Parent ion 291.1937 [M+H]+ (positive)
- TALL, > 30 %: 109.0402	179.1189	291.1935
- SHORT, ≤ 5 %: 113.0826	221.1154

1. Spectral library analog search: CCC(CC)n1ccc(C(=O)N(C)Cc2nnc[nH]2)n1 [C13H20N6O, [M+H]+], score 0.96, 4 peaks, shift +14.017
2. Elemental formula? C14H22N6O
3. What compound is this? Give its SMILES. CCC(CC)n1nc(C(=O)N(C)Cc2nnc[nH]2)cc1C
4. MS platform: Bruker timsTOF Pro 2
5. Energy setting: stepped 20/40/60 eV
6. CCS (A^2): 168.4
